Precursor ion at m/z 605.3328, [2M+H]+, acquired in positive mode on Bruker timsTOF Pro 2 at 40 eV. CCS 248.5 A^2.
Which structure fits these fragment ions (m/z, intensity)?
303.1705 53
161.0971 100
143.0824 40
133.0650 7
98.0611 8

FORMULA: C17H22N2O3
GROUPS: amide; lactam; methoxy; benzene ring
SMILES: COc1cccc(C2(NC(=O)C3CCC(=O)N3C)CCC2)c1
